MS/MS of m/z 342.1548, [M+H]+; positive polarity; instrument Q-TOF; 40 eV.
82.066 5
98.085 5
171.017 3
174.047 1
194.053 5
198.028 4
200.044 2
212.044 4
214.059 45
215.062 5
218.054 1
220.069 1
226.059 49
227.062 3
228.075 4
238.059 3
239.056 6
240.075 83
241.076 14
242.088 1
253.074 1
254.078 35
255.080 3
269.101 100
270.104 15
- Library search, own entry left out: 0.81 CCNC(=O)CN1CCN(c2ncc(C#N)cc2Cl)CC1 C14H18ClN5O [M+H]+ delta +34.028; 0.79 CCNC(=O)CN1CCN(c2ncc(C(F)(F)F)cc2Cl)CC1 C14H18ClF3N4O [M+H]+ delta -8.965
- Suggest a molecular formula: C15H18F3N5O
- What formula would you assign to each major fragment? 269.101 C12H12F3N4+, 240.075 C11H9F3N3+, 226.059 C10H7F3N3+
- Translate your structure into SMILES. CCNC(=O)CN1CCN(c2nc(C(F)(F)F)ccc2C#N)CC1
